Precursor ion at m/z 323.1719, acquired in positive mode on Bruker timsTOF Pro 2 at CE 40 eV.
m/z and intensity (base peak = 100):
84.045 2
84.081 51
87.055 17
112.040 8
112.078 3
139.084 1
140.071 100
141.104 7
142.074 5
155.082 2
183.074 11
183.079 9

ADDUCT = [M+H]+
NEUTRAL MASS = 322.1641
PRECURSOR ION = C15H23N4O4+
FRAGMENTS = 141.104 C7H13N2O+, 140.071 C7H10NO2+, 112.040 C5H6NO2+, 87.055 C3H7N2O+, 84.081 C5H10N+
FORMULA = C15H22N4O4
RDBE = 7
GROUPS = lactam; imide; urea
NAME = 3-(cyclopropylmethyl)-N-[3-(2,5-dioxopyrrolidin-1-yl)propyl]-4-oxoimidazolidine-1-carboxamide
SMILES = O=C1CN(C(=O)NCCCN2C(=O)CCC2=O)CN1CC1CC1
